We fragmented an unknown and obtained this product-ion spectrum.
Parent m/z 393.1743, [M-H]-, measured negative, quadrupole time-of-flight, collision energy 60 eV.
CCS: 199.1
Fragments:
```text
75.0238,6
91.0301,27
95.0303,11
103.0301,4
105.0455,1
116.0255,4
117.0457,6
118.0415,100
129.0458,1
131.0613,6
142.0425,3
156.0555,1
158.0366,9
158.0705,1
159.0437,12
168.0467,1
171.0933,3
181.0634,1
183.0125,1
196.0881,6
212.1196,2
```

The [M-H]- assignment implies a neutral mass of 393.1743 + 1.0073 = 394.1816 Da.
Formula: C22H23FN4O2, +2.7 ppm, RDBE 13 (one of 96 candidates at 10 ppm).
The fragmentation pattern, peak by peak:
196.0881 C12H10N3-, loss of C10H12FNO2
158.0366 C8H4N3O-, loss of C14H18FNO
131.0613 C8H7N2-, loss of C14H15FN2O2
118.0415 C6H4N3-, loss of C16H18FNO2
117.0457 C7H5N2-, loss of C15H17FN2O2
95.0303 C6H4F-, loss of C16H18N4O2
91.0301 C5H3N2-, loss of C17H19FN2O2
Substructures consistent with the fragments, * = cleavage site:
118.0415 *Nc1ccc(C#N)cn1
95.0303 *c1ccccc1F
91.0301 *Nc1ccc(*)cn1
The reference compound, N#Cc1ccc(NC2CCOC2C2CCN(C(=O)c3ccccc3F)CC2)nc1, has the formula C22H23FN4O2.
